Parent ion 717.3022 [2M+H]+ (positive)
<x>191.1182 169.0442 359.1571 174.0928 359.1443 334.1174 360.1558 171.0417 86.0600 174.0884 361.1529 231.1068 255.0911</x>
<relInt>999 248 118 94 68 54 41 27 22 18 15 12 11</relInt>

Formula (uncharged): C18H22N4O2S. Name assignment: 5-oxo-7-phenyl-N-(5-propyl-1,3-thiazol-2-yl)-1,4-diazepane-1-carboxamide. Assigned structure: c1ccccc1C1CC(=O)NCCN1C(=O)Nc1ncc(CCC)s1. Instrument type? Bruker timsTOF Pro 2. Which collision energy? 40 eV. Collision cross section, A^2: 260.8.
